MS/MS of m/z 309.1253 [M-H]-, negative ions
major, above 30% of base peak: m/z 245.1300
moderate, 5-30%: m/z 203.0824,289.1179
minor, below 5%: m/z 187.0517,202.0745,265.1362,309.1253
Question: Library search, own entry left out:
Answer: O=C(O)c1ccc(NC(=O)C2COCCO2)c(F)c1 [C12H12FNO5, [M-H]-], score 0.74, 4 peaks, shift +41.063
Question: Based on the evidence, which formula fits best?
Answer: C15H19FN2O4
Question: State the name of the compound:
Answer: 2-[(2R,4R)-4-fluoro-1-[6-(propan-2-yloxy)pyridine-3-carbonyl]pyrrolidin-2-yl]acetic acid
Question: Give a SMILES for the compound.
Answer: CC(C)Oc1ccc(C(=O)N2CC(F)CC2CC(=O)O)cn1
Question: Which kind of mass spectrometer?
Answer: Bruker timsTOF Pro 2
Question: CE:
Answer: 20 eV
Question: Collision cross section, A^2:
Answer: 201.1
